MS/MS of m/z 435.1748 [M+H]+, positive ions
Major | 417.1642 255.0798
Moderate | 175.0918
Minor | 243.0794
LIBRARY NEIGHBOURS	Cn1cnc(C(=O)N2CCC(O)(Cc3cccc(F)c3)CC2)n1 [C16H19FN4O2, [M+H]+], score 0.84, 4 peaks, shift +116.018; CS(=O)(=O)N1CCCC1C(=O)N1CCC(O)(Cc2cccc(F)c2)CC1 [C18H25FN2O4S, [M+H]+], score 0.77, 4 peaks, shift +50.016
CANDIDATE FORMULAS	C22H27FN2O4S (-0.1 ppm), C20H21F3N6O2 (-0.7 ppm), C22H24F6O2 (-1.2 ppm), C23H23FN6S (-3.2 ppm), C17H23ClN10O2 (-4.3 ppm); 100 CHNOPSFCl formulas within 5 ppm
FORMULA	C22H27FN2O4S
SMILES	CCN(C)C(=O)c1cccc(S(=O)(=O)N2CCC(O)(Cc3ccccc3F)CC2)c1
INSTRUMENT	Orbitrap ID-X
COLLISION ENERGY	NCE 15%
